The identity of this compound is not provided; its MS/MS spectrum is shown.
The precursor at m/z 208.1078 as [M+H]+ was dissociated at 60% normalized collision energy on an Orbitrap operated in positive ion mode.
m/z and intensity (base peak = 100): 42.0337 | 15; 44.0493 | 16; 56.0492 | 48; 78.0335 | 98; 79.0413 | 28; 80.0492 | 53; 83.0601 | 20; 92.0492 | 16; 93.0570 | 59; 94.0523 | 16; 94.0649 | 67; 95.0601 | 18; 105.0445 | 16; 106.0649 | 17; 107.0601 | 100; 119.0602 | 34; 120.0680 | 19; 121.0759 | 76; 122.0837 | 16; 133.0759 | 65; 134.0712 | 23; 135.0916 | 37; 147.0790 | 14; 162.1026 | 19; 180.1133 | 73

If [M+H]+ is correct, the neutral compound is 208.1078 - 1.0073 = 207.1005 Da.
Formula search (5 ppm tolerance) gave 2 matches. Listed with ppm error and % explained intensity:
C10H13N3O2 -1.2 ppm, 100%
C5H14ClN7 +2.9 ppm, 10%
Annotation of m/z 107.0601 as C6H7N2+ requires C10H13N3O2; C5H14ClN7 cannot supply it.
The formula C10H13N3O2 best accounts for the observed fragments, at -1.2 ppm and RDBE 6.
Working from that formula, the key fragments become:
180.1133 C9H14N3O+, loss of carbon monoxide (CO)
133.0759 C8H9N2+, loss of C2H5NO2
121.0759 C7H9N2+, loss of C3H5NO2
107.0601 C6H7N2+, loss of C4H7NO2
78.0335 C5H4N+, loss of C5H10N2O2
The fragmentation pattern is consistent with O=C(O)c1cc(N2CCNCC2)ccn1, formula C10H13N3O2.
